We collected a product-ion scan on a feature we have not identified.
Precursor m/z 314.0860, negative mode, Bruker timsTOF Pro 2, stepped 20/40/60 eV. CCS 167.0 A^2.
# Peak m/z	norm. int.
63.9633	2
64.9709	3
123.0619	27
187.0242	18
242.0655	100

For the [M-H]- case the neutral comes to 314.0860 + 1.0073 = 315.0933 Da.
There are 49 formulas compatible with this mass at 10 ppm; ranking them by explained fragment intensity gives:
C9H19ClFN5O2S +0.2 ppm, 100%
C14H18FNO4S -2.5 ppm, 100%
C12H17F4NO2S +5.3 ppm, 100%
C10H14FN7O2S +6.0 ppm, 100%
Candidates C14H18FNO4S and C12H17F4NO2S explain the spectrum equally; C14H18FNO4S is correct (-2.5 ppm, RDBE 6).
Consistent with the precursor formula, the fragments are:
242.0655 C11H13FNO2S-, loss of C3H4O2
187.0242 C8H8FO2S-, loss of C6H9NO2
123.0619 C8H8F-, loss of C6H9NO4S
64.9709 HO2S-, loss of C14H16FNO2
Suggested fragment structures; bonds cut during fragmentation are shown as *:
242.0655 *N(C1CC1)S(=O)(=O)c1c(C)cc(F)cc1C
187.0242 *S(=O)(=O)c1c(C)cc(F)cc1C
123.0619 *c1c(C)cc(F)cc1C
What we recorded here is 3-(N-cyclopropyl-4-fluoro-2,6-dimethylbenzenesulfonamido)propanoic acid, with formula C14H18FNO4S and SMILES Cc1cc(F)cc(C)c1S(=O)(=O)N(CCC(=O)O)C1CC1.
